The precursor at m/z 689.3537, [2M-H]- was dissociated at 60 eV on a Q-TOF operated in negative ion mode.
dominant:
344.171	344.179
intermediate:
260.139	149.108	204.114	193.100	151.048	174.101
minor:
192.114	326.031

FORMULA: C17H23N5O3
SMILES: Cc1noc(C2CC(O)CN2C(=O)c2cc(C3CCCCC3)n[nH]2)n1
NAME: (3S,5R)-1-(3-cyclohexyl-1H-pyrazole-5-carbonyl)-5-(3-methyl-1,2,4-oxadiazol-5-yl)pyrrolidin-3-ol
